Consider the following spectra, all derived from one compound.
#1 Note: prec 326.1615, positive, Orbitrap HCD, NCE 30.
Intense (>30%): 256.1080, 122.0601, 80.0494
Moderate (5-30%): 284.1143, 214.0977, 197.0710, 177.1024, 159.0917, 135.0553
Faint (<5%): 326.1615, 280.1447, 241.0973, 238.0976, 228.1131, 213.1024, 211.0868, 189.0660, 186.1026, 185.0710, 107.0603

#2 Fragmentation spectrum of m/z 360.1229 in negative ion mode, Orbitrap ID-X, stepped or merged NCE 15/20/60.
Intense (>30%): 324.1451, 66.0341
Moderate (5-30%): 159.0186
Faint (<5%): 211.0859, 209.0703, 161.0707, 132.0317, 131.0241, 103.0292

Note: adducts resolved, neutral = 325.1542 from 326.1615 as [M+H]+, 325.1535 from 360.1229 as [M+Cl]-.
FORMULA	C17H19N5O2
FRAGMENTS	from the [M+H]+ precursor, 284.1143 C14H14N5O2+, 135.0553 C7H7N2O+, 122.0601 C7H8NO+, 80.0494 C5H6N+
SMILES	CC(C)n1nnc2ccc(NC(=O)CCn3cccc3)cc2c1=O
